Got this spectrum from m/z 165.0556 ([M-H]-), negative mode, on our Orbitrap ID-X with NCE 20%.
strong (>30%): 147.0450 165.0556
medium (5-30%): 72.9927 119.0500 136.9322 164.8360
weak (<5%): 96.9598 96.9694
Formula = C9H10O3
Fragments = 147.0450 C9H7O2-; 119.0500 C8H7O-; 72.9927 C2HO3-
Rdbe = 5
